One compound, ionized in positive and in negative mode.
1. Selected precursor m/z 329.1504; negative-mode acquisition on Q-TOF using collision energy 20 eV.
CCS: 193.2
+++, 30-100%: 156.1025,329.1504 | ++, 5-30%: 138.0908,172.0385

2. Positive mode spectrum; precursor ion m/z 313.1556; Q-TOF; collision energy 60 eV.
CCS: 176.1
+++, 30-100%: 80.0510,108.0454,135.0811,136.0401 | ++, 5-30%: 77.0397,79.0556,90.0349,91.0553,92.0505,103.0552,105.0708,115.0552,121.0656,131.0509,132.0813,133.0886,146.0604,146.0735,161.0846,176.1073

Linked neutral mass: 330.1577 from 329.1504 as [M-H]-, 330.1589 from 313.1556 as [M+H-H2O]+
Question: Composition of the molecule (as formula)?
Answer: C18H22N2O4
Question: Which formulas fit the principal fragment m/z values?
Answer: from the [M+H-H2O]+ precursor, 136.0401 C7H6NO2+; 135.0811 C9H11O+; 108.0454 C6H6NO+; 105.0708 C8H9+; 80.0510 C5H6N+
Question: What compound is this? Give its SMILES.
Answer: O=C(O)CCC1CCCCN1C(=O)CN1Cc2ccccc2C1=O
